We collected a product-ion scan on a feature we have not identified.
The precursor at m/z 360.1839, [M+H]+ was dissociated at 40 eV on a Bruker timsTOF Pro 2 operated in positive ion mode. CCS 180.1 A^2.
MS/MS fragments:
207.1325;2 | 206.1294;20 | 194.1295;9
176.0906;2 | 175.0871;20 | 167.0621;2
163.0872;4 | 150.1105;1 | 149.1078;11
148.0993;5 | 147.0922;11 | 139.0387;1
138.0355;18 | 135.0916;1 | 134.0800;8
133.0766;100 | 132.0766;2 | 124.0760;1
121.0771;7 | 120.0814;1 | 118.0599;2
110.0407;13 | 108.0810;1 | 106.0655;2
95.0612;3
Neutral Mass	359.1758
Precursor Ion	C18H23FN5O2+
Fragments	206.1294 C11H16N3O+, 175.0871 C10H11N2O+, 149.1078 C9H13N2+, 147.0922 C9H11N2+, 138.0355 C7H5FNO+, 133.0766 C8H9N2+, 110.0407 C6H5FN+
Formula	C18H22FN5O2
Rdbe	10
Groups	amide; lactam; pyridine; pyrazole; aryl fluoride
Smiles	CN1C(=O)CCC(CNC(=O)Cc2ncccc2F)C1c1cnn(C)c1
